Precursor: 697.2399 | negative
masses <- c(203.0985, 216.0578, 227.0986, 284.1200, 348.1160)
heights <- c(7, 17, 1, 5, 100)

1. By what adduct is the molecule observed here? [2M-H]-
2. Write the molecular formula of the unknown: C17H17F2N3O3
3. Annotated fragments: 348.1160 C17H16F2N3O3-, 284.1200 C16H15FN3O-, 216.0578 C11H7FN3O-
4. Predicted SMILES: n1c(-c2ccc(F)cc2F)c(C(=O)N2CCCC(C(=O)O)C2)cn1C
5. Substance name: 1-[3-(2,4-difluorophenyl)-1-methyl-1H-pyrazole-4-carbonyl]piperidine-3-carboxylic acid
6. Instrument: Bruker timsTOF Pro 2
7. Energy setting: stepped 20/40/60 eV
8. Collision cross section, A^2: 255.8
